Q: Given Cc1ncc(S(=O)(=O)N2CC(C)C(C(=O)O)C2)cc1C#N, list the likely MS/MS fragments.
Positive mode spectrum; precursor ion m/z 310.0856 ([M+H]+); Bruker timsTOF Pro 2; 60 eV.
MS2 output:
78.0345 17
82.0660 70 C5H8N+
91.0425 48 C6H5N+
92.0496 24 C6H6N+
100.0766 17 C5H10NO+
105.0451 19 C6H5N2+
107.0611 29
118.0532 100 C7H6N2+
